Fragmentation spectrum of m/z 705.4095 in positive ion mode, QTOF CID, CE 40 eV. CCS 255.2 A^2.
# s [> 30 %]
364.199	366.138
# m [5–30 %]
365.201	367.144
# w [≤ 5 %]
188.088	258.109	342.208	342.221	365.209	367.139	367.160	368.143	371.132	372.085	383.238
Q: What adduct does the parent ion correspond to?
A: [2M+Na]+
Q: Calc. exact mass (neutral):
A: 341.2103
Q: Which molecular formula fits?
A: C20H27N3O2
Q: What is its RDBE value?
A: 9
